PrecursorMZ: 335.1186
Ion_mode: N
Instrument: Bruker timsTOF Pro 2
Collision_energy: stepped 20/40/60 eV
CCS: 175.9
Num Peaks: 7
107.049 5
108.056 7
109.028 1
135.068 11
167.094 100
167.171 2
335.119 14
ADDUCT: [M-H]-
FORMULA: C15H20N4O3S
SMILES: COC1CN(S(=O)(=O)Cc2ccc(C)cc2)CC1c1c[nH]nn1
